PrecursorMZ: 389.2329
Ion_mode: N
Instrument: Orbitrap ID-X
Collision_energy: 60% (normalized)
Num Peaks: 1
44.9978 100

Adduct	[M+HCOO]-
Neutral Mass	344.2351
Formula	C22H32O3
Smiles	CC(=O)C1CCC2C3CC(C)C4=CC(=O)CCC4(C)C3C(O)CC12C
Name	medrysone
